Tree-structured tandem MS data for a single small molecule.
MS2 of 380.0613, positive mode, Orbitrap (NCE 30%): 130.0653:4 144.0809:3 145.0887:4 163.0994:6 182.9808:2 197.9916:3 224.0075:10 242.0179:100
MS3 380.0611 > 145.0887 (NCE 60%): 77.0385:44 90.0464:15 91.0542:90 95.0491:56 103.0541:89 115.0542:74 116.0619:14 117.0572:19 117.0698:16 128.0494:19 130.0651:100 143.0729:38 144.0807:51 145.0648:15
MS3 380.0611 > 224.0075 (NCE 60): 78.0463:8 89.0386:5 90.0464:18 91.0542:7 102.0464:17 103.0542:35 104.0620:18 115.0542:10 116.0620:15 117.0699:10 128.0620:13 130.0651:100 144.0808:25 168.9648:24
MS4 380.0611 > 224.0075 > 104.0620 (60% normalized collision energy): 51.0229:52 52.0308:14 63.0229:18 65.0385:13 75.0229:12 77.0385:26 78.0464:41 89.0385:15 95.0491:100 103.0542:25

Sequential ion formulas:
C16H19BrN3O3+ -(C6H8BrN2O3)-> C10H11N+
C16H19BrN3O3+ -(C6H8N2O3)-> C10H11BrN+ -(C2H3BrN)-> C8H8+
{"adduct": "[M+H]+", "formula": "C16H18BrN3O3", "smiles": "Cc1cc(CNC(=O)N2CCOC(c3ccccc3Br)C2)on1"}
